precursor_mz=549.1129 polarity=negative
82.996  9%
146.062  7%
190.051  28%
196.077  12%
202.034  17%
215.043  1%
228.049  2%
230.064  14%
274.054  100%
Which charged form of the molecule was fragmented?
[2M-H]-
Formula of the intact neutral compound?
C14H13NO3S
Please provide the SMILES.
C(CC(=O)O)c1ccc(NC(=O)c2ccsc2)cc1
Which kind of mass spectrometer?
Bruker timsTOF Pro 2
Which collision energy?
60 eV
Collision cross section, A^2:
272.2
